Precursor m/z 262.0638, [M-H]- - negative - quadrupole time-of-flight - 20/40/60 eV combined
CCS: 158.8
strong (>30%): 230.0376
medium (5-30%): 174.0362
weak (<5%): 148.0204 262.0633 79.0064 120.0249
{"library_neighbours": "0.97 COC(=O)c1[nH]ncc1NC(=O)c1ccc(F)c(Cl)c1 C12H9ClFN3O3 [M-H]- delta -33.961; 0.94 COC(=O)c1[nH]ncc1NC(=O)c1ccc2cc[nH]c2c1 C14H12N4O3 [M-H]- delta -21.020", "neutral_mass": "263.0706", "formula": "C12H10FN3O3", "smiles": "COC(=O)c1n[nH]cc1NC(=O)c1cccc(F)c1", "name": "methyl 4-(3-fluorobenzamido)-1H-pyrazole-3-carboxylate"}
